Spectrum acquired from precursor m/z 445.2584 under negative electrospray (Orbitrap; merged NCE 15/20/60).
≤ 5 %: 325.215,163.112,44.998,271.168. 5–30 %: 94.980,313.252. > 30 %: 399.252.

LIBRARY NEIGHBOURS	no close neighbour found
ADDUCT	[M+HCOO]-
CANDIDATE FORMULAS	C20H36F4O3 (+0.3 ppm), C25H36O4 (-2.9 ppm), C17H38ClFN4O3 (-3.6 ppm); 20 CHNOPSFCl formulas within 5 ppm
FORMULA	C25H36O4
FRAGMENTS	399.252 C25H35O4-, 313.252 C22H33O-
CLASS	Lipids and lipid-like molecules > Steroids and steroid derivatives > Steroid acids
NP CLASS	Terpenoids; Triterpenoids
SMILES	CC(C(=O)O)C1CCC2(C)C3C(=O)C=C4C(CCC(=O)C4(C)C)C3(C)CCC12C
REPORTED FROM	Momordica charantia
